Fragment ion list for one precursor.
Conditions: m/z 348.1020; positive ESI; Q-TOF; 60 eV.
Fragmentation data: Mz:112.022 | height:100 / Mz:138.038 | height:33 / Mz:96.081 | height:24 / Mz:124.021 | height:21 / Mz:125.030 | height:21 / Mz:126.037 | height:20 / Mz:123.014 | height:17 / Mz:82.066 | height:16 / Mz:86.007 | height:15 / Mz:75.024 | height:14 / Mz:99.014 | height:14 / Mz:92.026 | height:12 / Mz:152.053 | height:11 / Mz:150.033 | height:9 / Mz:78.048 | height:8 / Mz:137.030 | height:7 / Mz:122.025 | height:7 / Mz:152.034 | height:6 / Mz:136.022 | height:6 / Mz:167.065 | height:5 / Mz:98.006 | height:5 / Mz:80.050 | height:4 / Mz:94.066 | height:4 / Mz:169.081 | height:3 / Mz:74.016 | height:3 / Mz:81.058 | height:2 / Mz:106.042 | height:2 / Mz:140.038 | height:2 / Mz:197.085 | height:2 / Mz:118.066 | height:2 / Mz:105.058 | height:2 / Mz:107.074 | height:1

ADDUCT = [M+H]+
PRECURSOR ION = C16H18N3O4S+
FRAGMENTS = 138.038 C7H8NS+, 126.037 C6H8NS+, 125.030 C6H7NS+, 124.021 C6H6NS+, 123.014 C6H5NS+, 112.022 C5H6NS+, 96.081 C6H10N+, 82.066 C5H8N+
FORMULA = C16H17N3O4S
GROUPS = amide; nitro; benzene ring; piperidine; thiazole
NAME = 2-(4-nitrophenoxy)-1-[4-(1,3-thiazol-2-yl)piperidin-1-yl]ethan-1-one
SMILES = O=C(COc1ccc([N+](=O)[O-])cc1)N1CCC(c2nccs2)CC1
